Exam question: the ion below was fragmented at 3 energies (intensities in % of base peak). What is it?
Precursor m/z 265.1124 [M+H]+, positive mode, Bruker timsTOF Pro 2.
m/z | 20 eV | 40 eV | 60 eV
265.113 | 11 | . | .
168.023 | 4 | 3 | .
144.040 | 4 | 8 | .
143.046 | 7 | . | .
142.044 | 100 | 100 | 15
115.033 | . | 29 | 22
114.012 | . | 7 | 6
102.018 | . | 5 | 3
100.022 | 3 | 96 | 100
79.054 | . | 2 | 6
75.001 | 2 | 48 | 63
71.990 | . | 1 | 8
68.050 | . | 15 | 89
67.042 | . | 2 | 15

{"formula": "C12H16N4OS", "smiles": "C=C1CC(CNC(=O)Nc2nc(C3CC3)ns2)C1"}
